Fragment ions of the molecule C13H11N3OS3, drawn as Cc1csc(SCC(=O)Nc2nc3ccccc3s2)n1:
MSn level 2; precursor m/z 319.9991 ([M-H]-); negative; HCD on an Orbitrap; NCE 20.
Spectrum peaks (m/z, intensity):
129.9785: 26 = C4H4NS2- / 149.0173: 100 = C7H5N2S- / 165.9780: 5 / 169.9727: 5 = C6H4NOS2- / 246.0158: 50 / 319.9986: 40 = C13H10N3OS3-
